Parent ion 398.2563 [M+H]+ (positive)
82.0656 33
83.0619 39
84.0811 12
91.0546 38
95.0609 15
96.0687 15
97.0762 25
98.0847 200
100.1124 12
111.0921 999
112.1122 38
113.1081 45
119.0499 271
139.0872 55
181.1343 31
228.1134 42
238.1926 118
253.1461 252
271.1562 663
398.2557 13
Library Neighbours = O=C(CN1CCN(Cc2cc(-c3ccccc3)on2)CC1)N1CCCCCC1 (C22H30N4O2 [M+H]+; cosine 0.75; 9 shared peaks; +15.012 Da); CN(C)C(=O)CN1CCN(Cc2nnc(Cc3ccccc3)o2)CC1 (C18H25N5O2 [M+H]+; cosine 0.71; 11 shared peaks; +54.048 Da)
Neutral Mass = 397.2478
Candidate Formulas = C22H31N5O2 (+3.1 ppm), C19H35N5O2S (-5.3 ppm), C19H37F2NO3S (+7.1 ppm); 38 CHNOPSFCl formulas within 10 ppm
Formula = C22H31N5O2
Fragments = 271.1562 C15H19N4O+, 253.1461 C15H17N4+, 238.1926 C13H24N3O+, 228.1134 C13H14N3O+, 139.0872 C7H11N2O+, 113.1081 C6H13N2+, 111.0921 C6H11N2+, 98.0847 C5H10N2+
Smiles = Cc1ccccc1-c1nc(CN2CCN(CC(=O)N3CCCCC3C)CC2)no1
Name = 2-(4-{[5-(2-methylphenyl)-1,2,4-oxadiazol-3-yl]methyl}piperazin-1-yl)-1-(2-methylpiperidin-1-yl)ethan-1-one
Instrument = Bruker timsTOF Pro 2
Collision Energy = 40 eV
Ccs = 209.4
